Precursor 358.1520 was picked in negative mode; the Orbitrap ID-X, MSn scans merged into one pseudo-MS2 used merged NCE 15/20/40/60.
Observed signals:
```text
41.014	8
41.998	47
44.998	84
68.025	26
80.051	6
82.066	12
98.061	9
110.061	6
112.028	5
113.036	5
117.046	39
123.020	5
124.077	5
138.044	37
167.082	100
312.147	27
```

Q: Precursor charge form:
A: [M+HCOO]-
Q: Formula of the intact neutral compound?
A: C16H19N5O2
Q: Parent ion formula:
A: C17H20N5O4-
Q: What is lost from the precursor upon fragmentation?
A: CH2O2 (formic acid from the adduct) to 312.147
Q: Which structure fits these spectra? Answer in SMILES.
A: C1CCCN(C(=O)c2ccc(-n3cnnc3)cc2)C1C(=O)NC
